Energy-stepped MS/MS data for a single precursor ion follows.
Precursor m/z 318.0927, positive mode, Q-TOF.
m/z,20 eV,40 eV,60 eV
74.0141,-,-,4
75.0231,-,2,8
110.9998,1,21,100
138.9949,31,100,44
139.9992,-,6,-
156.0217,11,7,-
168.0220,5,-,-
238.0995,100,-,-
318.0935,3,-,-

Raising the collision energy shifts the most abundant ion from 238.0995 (C13H17ClNO+) to 110.9998 (C6H4Cl+).
1. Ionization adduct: [M+H]+
2. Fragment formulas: 238.0995 C13H17ClNO+; 156.0217 C7H7ClNO+; 138.9949 C7H4ClO+; 110.9998 C6H4Cl+
3. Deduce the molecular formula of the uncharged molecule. C14H20ClNO3S
4. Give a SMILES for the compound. CCC(CC)(CNC(=O)c1cccc(Cl)c1)S(C)(=O)=O
